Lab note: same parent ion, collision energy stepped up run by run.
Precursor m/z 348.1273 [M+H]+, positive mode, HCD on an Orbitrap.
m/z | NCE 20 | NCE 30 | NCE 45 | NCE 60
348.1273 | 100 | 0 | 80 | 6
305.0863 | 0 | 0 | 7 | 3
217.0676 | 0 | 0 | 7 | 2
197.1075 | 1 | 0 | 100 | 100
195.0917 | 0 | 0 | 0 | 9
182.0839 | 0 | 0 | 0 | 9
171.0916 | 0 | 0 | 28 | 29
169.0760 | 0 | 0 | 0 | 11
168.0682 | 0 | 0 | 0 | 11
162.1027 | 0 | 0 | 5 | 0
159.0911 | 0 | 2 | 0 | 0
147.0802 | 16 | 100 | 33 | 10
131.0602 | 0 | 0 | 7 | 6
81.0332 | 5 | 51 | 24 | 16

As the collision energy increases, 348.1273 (C19H18N5S+) gives way to 197.1075 (C13H13N2+) as the dominant ion.
Interpreted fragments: 197.1075 C13H13N2+; 171.0916 C11H11N2+; 169.0760 C11H9N2+; 168.0682 C11H8N2+
Formula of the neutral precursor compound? C19H17N5S
SMILES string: C1(c2ccc3cccnc3n2)CCN(c2nc3cnccc3s2)CC1
